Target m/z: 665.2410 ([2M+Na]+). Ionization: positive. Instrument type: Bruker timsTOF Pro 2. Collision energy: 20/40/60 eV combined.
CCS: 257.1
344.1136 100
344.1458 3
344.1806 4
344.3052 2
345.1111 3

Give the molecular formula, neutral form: C16H20ClN3O2. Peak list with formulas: 344.1136 C16H20ClN3NaO2+.
